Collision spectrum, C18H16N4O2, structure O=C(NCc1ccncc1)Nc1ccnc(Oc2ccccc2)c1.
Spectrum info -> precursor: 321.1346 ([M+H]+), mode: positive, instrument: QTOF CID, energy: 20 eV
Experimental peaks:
321.1354 <100>[C18H17N4O2+]  213.0664 <76>[C12H9N2O2+]  188.0716 <2>  187.0873 <64>[C11H11N2O+]  109.0763 <9>[C6H9N2+]
CCS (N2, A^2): 181.1
